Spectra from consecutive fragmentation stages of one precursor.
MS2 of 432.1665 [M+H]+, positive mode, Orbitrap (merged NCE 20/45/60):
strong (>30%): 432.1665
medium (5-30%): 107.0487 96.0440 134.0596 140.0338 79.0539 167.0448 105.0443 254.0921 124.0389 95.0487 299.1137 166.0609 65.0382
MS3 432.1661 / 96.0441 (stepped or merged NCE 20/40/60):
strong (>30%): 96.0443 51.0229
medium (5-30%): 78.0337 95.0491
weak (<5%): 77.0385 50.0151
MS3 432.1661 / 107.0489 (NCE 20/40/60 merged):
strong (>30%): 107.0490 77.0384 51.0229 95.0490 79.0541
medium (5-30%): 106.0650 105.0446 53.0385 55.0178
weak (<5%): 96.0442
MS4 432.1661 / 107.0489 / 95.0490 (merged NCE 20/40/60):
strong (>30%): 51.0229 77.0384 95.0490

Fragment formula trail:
C23H22N5O4+, minus C16H15N5O3 gives C7H7O+, minus C gives C6H7O+
formula	C23H21N5O4
smiles	COc1ccccc1C=NNC(=O)c1cccc(C(=O)NN=Cc2ccccc2OC)n1
